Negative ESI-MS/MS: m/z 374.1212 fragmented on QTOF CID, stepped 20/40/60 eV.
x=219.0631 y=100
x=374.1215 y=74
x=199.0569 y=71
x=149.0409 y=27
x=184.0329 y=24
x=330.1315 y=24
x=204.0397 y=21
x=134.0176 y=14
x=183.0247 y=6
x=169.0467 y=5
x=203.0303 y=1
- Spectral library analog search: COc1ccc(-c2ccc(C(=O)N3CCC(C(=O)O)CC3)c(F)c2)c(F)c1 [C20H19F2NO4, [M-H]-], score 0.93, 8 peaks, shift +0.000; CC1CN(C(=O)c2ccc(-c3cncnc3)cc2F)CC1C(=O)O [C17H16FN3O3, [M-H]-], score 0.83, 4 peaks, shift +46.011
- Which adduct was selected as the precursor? [M-H]-
- Which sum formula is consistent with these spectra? C20H19F2NO4
- Tentative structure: c1(F)cc(-c2ccc(OC)cc2F)ccc1C(=O)N1CCCC(C(=O)O)C1
- Which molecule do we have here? 1-{2',3-difluoro-4'-methoxy-[1,1'-biphenyl]-4-carbonyl}piperidine-3-carboxylic acid
